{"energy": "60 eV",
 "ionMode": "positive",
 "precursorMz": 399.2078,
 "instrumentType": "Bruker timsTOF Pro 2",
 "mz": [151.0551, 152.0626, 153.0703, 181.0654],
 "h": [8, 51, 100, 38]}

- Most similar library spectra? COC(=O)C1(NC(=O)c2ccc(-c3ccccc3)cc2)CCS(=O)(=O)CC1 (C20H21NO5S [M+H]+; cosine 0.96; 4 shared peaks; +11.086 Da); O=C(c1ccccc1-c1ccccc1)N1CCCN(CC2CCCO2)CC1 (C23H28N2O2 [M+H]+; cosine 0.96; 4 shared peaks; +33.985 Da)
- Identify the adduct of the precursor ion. [M+H]+
- Determine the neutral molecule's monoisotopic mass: 398.1994
- Molecular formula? C26H26N2O2
- Annotated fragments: 181.0654 C13H9O+; 153.0703 C12H9+; 152.0626 C12H8+; 151.0551 C12H7+
- Functional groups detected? amide, benzene ring, piperidine
- Name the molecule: N-benzyl-1-{[1,1'-biphenyl]-2-carbonyl}piperidine-4-carboxamide
- Propose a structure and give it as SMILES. O=C(NCc1ccccc1)C1CCN(C(=O)c2ccccc2-c2ccccc2)CC1
